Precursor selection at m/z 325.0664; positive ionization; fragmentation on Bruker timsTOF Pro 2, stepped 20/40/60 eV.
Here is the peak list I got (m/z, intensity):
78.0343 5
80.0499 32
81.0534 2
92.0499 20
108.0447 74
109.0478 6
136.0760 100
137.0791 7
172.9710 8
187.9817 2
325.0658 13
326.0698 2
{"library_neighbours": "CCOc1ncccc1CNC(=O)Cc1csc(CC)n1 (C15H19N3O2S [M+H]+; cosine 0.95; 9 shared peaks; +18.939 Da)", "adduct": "[M+H]+", "neutral_mass": "324.0586", "formula": "C13H17BrN4O", "fragments": "172.9710 C5H6BrN2+, 136.0760 C8H10NO+, 108.0447 C6H6NO+, 92.0499 C6H6N+, 80.0499 C5H6N+, 78.0343 C5H4N+", "smiles": "CCOc1ncccc1CNCc1nn(C)cc1Br", "name": "[(4-bromo-1-methyl-1H-pyrazol-3-yl)methyl][(2-ethoxypyridin-3-yl)methyl]amine"}
